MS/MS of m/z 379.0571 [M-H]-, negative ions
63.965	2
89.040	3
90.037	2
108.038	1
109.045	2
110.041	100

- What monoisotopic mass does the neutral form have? 380.0642
- Write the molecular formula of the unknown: C17H14F2N2O4S
- The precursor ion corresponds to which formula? C17H13F2N2O4S-
- Fragment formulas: 110.041 C6H5FN-
- Structure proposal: Cc1c(F)cc(C(=O)O)cc1S(=O)(=O)N(CCC#N)c1ccc(F)cc1
- Instrument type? Bruker timsTOF Pro 2
- CE: 60 eV
- Collision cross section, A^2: 182.7
